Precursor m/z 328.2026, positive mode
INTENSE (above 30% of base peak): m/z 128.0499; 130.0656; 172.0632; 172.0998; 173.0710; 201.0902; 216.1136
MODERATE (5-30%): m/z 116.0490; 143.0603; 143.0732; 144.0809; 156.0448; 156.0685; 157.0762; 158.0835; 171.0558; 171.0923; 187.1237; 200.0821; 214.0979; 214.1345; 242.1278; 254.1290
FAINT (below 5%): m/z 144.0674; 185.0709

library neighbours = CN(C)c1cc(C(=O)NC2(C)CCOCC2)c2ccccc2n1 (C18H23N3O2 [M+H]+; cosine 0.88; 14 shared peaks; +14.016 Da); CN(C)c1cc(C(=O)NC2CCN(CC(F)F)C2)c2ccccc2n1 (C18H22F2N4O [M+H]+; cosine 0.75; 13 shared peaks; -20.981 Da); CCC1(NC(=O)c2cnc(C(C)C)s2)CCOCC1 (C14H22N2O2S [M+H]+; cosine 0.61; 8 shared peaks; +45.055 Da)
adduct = [M+H]+
formula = C19H25N3O2
fragments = 216.1136 C12H14N3O+; 173.0710 C10H9N2O+; 172.0632 C10H8N2O+
smiles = CN(C)c1cc(C(=O)NC2CCOC(C)(C)C2)c2ccccc2n1
name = 2-(dimethylamino)-N-(2,2-dimethyloxan-4-yl)quinoline-4-carboxamide
instrument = Bruker timsTOF Pro 2
collision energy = 60 eV
ccs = 190.3
